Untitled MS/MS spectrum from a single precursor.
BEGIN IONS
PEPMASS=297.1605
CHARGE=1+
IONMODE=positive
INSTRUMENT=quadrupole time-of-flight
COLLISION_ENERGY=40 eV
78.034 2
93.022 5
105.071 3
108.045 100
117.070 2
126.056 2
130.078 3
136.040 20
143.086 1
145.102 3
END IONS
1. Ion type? [M+H]+
2. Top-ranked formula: C18H20N2O2
3. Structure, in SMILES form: COc1ccc(C(=O)N2CCC(c3ccccc3C)C2)nc1
